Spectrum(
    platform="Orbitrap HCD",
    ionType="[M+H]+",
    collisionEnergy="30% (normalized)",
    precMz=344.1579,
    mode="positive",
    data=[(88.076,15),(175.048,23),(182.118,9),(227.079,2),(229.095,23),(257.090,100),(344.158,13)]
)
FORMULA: C16H20F3N3O2
SMILES: O=C(C1CCN(c2ncccc2C(F)(F)F)CC1)N1CCOCC1
